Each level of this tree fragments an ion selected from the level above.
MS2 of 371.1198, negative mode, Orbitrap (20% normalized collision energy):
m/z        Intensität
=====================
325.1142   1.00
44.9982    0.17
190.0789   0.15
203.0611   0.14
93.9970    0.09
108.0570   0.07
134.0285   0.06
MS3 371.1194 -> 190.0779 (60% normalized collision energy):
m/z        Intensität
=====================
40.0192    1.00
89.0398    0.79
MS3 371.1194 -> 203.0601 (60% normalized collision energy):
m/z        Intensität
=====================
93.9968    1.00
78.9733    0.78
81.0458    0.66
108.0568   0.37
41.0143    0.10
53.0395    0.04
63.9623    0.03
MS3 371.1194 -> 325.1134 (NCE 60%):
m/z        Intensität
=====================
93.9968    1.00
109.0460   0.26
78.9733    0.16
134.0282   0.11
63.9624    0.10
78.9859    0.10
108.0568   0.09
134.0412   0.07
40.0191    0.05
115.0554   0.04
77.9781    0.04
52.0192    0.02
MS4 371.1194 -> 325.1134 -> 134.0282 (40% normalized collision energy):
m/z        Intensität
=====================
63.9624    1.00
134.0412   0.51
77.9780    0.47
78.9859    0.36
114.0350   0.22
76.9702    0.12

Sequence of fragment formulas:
C15H20FN4O4S- -(C5H11NO4S)-> C10H9FN3-
C15H20FN4O4S- -(C9H9FO2)-> C6H11N4O2S-
C15H20FN4O4S- -(CH2O2)-> C14H18FN4O2S- -(C10H10FN3)-> C4H8NO2S-
adduct	[M+HCOO]-
formula	C14H19FN4O2S
smiles	Cc1cc(F)ccc1Cn1cc(C(C)(C)NS(C)(=O)=O)nn1
